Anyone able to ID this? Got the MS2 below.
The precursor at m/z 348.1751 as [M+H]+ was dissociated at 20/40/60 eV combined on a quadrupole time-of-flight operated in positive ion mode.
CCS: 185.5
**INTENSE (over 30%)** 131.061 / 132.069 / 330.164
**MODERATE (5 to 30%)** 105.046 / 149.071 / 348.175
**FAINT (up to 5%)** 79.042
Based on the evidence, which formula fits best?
C18H25N3O2S
Inferred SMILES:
CC1CCCC(NC(=O)CS(=O)Cc2cn3ccccc3n2)C1C
